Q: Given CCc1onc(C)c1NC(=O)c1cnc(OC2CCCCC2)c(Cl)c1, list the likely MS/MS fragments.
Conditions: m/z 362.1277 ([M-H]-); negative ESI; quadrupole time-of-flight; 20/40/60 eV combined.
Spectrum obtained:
M/Z	Height	assignment
119.0013	81
126.9830	108	C5H2ClNO-
127.9908	70	C5H3ClNO-
154.9780	106	C6H2ClNO2-
180.9817	326	C7H2ClN2O2-
181.9893	620	C7H3ClN2O2-
235.0525	104
238.0155	177
265.0753	999
279.0420	54	C12H10ClN3O3-
321.1014	80	C16H18ClN2O3-
362.1280	568	C18H21ClN3O3-
CCS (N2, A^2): 197.2
